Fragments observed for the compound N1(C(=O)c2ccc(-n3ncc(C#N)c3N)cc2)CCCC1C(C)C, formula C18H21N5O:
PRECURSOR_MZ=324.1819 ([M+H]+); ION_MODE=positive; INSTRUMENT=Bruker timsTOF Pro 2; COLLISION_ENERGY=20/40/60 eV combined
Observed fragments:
90.034 (3, C6H4N+), 102.035 (2, C7H4N+), 117.045 (3), 118.053 (8), 128.050 (3, C9H6N+), 129.046 (11), 155.060 (4), 156.056 (31, C9H6N3+), 182.060 (4), 183.067 (14, C10H7N4+), 211.062 (100, C11H7N4O+), 324.182 (79, C18H22N5O+)
CCS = 187.0
